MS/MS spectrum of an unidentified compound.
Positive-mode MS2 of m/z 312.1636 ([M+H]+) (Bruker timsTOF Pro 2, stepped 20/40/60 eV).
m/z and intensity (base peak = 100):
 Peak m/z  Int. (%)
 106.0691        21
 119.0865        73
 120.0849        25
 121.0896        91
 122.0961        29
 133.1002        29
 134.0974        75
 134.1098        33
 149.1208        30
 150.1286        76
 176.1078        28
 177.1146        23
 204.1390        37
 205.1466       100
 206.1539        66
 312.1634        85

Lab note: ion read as [M+H]+, so M = 312.1636 - 1.0073 = 311.1563 Da.
formula_candidates=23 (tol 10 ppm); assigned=C16H25NO3S; error=+2.6 ppm; rdbe=5
Going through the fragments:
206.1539 C13H20NO+, loss of C3H6O2S
205.1466 C13H19NO+, loss of C3H7O2S
204.1390 C13H18NO+, loss of C3H8O2S
150.1286 C10H16N+, loss of C6H10O3S
134.0974 C9H12N+, loss of C7H14O3S
121.0896 C8H11N+, loss of C8H15O3S
119.0865 C9H11+, loss of C7H15NO3S
Bond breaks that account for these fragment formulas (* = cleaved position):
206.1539 *C(C)C(=O)N(CC)c1cc(C)cc(C)c1
205.1466 *C(C)C(=O)N(CC)c1cc(C)cc(C)c1
204.1390 *C(C)C(=O)N(CC)c1cc(C)cc(C)c1
150.1286 *N(CC)c1cc(C)cc(C)c1
The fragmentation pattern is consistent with CCN(C(=O)C(C)S(=O)(=O)C(C)C)c1cc(C)cc(C)c1, formula C16H25NO3S.
